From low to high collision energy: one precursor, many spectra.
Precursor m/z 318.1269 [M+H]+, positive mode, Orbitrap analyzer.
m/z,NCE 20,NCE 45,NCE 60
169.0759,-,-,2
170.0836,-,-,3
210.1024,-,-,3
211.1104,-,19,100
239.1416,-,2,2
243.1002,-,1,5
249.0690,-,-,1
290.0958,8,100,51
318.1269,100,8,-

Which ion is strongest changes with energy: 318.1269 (C16H20N3O2S+) at the low end, 211.1104 (C13H13N3+) at the high end.
Question: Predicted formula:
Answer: C16H19N3O2S
Question: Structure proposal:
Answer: Cc1nc(Nc2ccc(S(C)(=O)=O)cc2)cc(C2CCC2)n1
